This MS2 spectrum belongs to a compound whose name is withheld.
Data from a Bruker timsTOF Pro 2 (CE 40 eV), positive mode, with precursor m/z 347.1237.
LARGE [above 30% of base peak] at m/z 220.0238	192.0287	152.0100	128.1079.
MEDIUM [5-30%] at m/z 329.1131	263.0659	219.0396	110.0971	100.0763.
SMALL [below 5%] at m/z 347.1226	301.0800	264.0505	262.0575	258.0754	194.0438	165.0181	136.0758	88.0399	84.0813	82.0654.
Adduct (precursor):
[M+H]+
Neutral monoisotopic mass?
346.1151
Calculated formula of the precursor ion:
C18H20FN2O2S+
Main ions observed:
329.1131 C18H18FN2OS+, 263.0659 C13H12FN2OS+, 220.0238 C11H7FNOS+, 219.0396 C11H8FN2S+, 192.0287 C10H7FNS+, 128.1079 C7H14NO+, 110.0971 C7H12N+, 100.0763 C5H10NO+
How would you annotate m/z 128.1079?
C7H14NO+
What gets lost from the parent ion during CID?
H2O (water) to 329.1131
Suggest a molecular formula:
C18H19FN2O2S
Functional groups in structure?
amide; benzene ring; morpholine; thiazole; aryl fluoride
Candidate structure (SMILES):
c1sc(CC(=O)N2CCOC3(CCC3)C2)nc1-c1ccc(F)cc1
